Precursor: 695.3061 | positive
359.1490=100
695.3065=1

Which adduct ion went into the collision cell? [2M+Na]+. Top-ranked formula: C19H20N4O2. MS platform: Bruker timsTOF Pro 2. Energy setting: stepped 20/40/60 eV. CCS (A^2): 255.2.
